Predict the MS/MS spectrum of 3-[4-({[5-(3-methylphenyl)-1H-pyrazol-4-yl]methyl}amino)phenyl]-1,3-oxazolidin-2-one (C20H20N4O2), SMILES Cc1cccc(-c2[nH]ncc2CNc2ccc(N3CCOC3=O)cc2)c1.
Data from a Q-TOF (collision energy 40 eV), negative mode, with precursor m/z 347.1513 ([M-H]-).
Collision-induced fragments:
Big peaks, 30-100%: 105.046 131.061 177.067. Mid-size peaks, 5-30%: 133.076 149.038. Small peaks, 0-5%: 106.068 133.038 134.048.
Collision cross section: 195.7
